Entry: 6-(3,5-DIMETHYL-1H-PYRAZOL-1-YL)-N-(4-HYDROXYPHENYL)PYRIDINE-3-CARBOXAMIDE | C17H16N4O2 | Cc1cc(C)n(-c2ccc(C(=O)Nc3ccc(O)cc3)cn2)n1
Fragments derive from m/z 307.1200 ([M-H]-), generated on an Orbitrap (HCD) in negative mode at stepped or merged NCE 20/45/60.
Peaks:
strong (>30%): 307.120 [C17H15N4O2-] 95.061 [C5H7N2-] 134.024 [C7H4NO2-] 172.087 [C10H10N3-]
medium (5-30%): 106.029 [C6H4NO-] 78.034 [C5H4N-]
weak (<5%): 107.037
